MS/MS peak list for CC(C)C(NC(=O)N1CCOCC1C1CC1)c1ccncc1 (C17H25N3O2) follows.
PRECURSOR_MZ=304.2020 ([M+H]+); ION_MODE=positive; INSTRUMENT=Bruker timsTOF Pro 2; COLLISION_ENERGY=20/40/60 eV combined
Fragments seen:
abundant (>30%)	304.2026	177.1031	134.0481
less abundant (5-30%)	79.0431	107.0615	106.0538
low abundance (<5%)	93.0584	128.1079	261.1480
CCS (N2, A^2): 179.8
